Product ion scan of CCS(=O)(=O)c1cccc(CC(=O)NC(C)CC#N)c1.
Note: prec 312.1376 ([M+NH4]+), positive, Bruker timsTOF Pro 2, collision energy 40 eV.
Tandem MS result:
Abundant (above 30% of base peak): 183.048 [C9H11O2S+] | Less abundant (5-30%): 68.050 [C4H6N+],118.042,185.045,211.043 [C10H11O3S+] | Low abundance (below 5%): 85.076 [C4H9N2+],91.054 [C7H7+],155.019
